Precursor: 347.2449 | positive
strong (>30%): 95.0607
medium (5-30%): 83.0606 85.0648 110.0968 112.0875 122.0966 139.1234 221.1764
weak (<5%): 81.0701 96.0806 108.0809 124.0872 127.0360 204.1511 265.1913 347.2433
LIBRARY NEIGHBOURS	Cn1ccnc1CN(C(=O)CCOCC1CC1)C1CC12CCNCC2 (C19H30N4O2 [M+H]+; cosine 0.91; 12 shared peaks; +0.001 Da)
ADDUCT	[M+H]+
CANDIDATE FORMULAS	C19H30N4O2 (+2.2 ppm), C18H34O6 (+6.0 ppm), C19H35FO2S (+9.9 ppm); 18 CHNOPSFCl formulas within 10 ppm
FORMULA	C19H30N4O2
FRAGMENTS	221.1764 C12H21N4+, 139.1234 C8H15N2+, 122.0966 C8H12N+, 112.0875 C5H10N3+, 110.0968 C7H12N+, 95.0607 C5H7N2+, 85.0648 C5H9O+, 83.0606 C4H7N2+
SMILES	C1CCC(CC(=O)N(Cc2nccn2C)C2CC23CCNCC3)OC1
INSTRUMENT	Bruker timsTOF Pro 2
COLLISION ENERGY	40 eV
CCS	185.0
